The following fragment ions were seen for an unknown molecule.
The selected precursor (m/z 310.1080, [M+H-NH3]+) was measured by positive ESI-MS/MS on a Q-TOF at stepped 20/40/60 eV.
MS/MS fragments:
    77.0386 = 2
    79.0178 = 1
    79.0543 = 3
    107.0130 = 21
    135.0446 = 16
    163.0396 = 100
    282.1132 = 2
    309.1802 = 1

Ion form [M+H-NH3]+; neutral M computed as 310.1080 + 16.0193 = 326.1273.
Only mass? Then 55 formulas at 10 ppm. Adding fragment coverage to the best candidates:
C11H18N8O2S -0.2 ppm, 99%
C15H19FN2O5 -1.6 ppm, 99%
C18H18N2O4 +1.9 ppm, 99%
C13H19ClN6O2 +4.5 ppm, 99%
Tied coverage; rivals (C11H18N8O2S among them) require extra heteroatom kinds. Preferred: C18H18N2O4, +1.9 ppm, RDBE 11.
Top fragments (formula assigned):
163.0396 C9H7O3+, loss of C9H9NO
135.0446 C8H7O2+, loss of C10H9NO2
107.0130 C6H3O2+, loss of C12H13NO2
Annotation: NC(=O)C(Cc1ccccc1)NC(=O)c1ccc2c(c1)OCCO2, C18H18N2O4
